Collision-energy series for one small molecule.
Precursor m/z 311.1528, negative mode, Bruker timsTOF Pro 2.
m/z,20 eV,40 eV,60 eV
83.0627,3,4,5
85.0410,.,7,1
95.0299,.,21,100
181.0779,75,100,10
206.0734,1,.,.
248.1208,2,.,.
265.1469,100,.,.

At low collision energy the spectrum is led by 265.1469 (C13H18FN4O-); at high energy, 95.0299 (C6H4F-) takes over.
- Name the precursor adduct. [M+HCOO]-
- Formula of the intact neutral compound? C13H19FN4O
- Identity: N-[2-({amino[(propan-2-yl)amino]methylidene}amino)ethyl]-4-fluorobenzamide
- Any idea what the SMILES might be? c1cc(C(=O)NCCN=C(N)NC(C)C)ccc1F
